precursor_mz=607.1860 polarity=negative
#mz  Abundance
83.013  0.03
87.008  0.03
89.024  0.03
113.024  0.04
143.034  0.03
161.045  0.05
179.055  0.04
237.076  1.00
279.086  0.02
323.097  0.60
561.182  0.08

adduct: [M+HCOO]-
formula: C24H34O15
neutral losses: CH2O2 (formic acid from the adduct) to 561.182
diagnostic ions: 113.024 = hexuronic-acid or hexose ring fragment
class: Phenylpropanoids and polyketides > Cinnamic acids and derivatives
groups: ester; alcohol; methoxy; glycoside; benzene ring
smiles: COc1cc(C=CC(=O)OC2C(O)C(CO)OC2(CO)OC2OC(CO)C(O)C(O)C2O)cc(OC)c1OC
name: Glomeratose A
instrument: Orbitrap ID-X
collision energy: NCE 20%
